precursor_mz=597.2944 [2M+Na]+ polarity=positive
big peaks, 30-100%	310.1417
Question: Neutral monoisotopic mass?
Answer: 287.1521
Question: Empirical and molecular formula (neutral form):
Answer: C17H21NO3
Question: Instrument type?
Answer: Bruker timsTOF Pro 2
Question: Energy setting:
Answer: 40 eV
Question: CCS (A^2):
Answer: 240.6
